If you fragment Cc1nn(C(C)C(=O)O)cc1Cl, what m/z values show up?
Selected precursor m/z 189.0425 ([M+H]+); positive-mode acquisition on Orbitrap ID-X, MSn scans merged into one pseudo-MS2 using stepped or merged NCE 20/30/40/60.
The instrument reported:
m/z (Th)	Intensity	Ion
189.0425	0.15	C7H10ClN2O2+
143.0369	1.00	C6H8ClN2+
117.0213	0.07	C4H6ClN2+
80.0494	0.07
75.9947	0.05
74.9995	0.05
73.9791	0.08
67.0415	0.15
